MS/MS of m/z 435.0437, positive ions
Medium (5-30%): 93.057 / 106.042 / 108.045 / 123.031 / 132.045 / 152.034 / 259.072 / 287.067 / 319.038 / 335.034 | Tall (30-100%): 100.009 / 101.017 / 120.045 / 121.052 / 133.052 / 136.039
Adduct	[M+H]+
Candidate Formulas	C17H14N4O6S2 (+2.2 ppm), C12H12FN6O9P (-5.3 ppm), C21H16ClFO5S (-6.2 ppm), C11H18F4O9S2 (+8.3 ppm), C10H17F2N6O5PS2 (-10.0 ppm); 370 CHNOPSFCl formulas within 10 ppm
Formula	C17H14N4O6S2
Fragments	335.034 C14H11N2O6S+; 152.034 C7H6NO3+; 136.039 C7H6NO2+; 132.045 C8H6NO+; 120.045 C7H6NO+; 108.045 C6H6NO+; 101.017 C3H5N2S+; 100.009 C3H4N2S+
Smiles	O=C(COc1ccc([N+](=O)[O-])cc1)Nc1ccc(S(=O)(=O)Nc2nccs2)cc1
Instrument	Bruker timsTOF Pro 2
Collision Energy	40 eV
Ccs	184.3
